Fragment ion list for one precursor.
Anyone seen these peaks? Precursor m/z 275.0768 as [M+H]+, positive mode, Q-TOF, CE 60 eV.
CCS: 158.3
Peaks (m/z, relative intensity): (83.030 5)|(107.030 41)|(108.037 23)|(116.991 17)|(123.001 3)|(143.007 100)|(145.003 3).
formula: C12H13ClF2N2O
smiles: NC(=O)C1CC(F)CN1Cc1ccc(Cl)c(F)c1
